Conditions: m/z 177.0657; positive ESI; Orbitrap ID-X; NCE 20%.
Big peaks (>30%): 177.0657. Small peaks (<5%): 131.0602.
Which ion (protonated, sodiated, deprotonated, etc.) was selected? [M+H]+. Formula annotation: C9H8N2O2. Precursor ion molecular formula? C9H9N2O2+. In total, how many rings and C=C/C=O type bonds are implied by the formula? 7. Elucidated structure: c12ccccc1ncn2CC(=O)O.
